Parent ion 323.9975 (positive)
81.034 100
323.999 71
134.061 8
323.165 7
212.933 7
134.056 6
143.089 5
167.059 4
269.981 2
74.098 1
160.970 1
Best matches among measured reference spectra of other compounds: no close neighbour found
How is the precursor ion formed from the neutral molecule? [M+Na]+
Anyone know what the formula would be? C11H11NO5S2
Substructure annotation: carboxylic acid; sulfonamide; furan; thiophene
Suggested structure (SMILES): CN(Cc1ccco1)S(=O)(=O)c1ccsc1C(=O)O
Which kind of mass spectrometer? Bruker timsTOF Pro 2
Collision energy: stepped 20/40/60 eV
CCS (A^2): 165.6
